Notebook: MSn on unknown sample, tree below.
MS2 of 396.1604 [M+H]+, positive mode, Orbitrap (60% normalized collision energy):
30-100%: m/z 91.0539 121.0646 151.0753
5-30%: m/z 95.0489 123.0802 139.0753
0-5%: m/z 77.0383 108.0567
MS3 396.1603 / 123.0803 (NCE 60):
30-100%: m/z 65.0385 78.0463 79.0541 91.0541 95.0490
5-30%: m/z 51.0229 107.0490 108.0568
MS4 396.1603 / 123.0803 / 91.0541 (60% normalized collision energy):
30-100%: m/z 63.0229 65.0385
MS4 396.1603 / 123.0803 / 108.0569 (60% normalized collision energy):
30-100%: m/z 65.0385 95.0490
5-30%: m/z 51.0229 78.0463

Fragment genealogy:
C23H23FNO4+, minus C15H12FNO3 gives C8H11O+, minus CH4O gives C7H7+
C23H23FNO4+, minus C15H12FNO3 gives C8H11O+, minus CH3 gives C7H8O+
FORMULA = C23H22FNO4
SMILES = c1cc(OC)cc(CN(C(C)=O)c2cc(F)ccc2Oc2ccccc2)c1OC
